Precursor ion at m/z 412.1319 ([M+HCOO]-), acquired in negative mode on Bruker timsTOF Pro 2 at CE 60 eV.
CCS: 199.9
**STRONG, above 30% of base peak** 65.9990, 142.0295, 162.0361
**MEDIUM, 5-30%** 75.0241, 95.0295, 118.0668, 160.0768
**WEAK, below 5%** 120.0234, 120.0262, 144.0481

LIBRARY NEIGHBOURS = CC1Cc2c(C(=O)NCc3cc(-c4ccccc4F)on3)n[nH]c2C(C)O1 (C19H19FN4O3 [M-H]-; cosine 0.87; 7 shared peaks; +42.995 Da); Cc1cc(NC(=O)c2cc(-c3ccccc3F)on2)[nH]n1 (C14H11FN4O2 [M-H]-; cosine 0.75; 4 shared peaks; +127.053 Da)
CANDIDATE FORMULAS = C13H24ClFN5O2P (-0.9 ppm), C20H18FN3O3 (+1.3 ppm), C17H25ClF3NS (-3.1 ppm); 93 CHNOPSFCl formulas within 10 ppm
FORMULA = C20H18FN3O3
SMILES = CC(=O)Nc1cccc(C(C)NC(=O)c2cc(-c3ccccc3F)on2)c1
NAME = N-[1-(3-acetamidophenyl)ethyl]-5-(2-fluorophenyl)-1,2-oxazole-3-carboxamide
